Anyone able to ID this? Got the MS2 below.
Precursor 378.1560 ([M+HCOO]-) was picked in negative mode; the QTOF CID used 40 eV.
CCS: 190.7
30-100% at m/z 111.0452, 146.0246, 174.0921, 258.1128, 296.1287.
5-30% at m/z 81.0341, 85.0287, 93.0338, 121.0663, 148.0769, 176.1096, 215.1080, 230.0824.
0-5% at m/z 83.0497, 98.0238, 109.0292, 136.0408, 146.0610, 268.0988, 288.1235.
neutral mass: 333.1576
precursor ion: C19H24NO7-
fragments: 296.1287 C18H18NO3-; 258.1128 C15H16NO3-; 174.0921 C11H12NO-; 146.0246 C8H4NO2-; 111.0452 C6H7O2-
formula: C18H23NO5
rdbe: 8
smiles: CCc1cccc2c1OCCC2NC(=O)C1=CC(O)C(O)C(O)C1
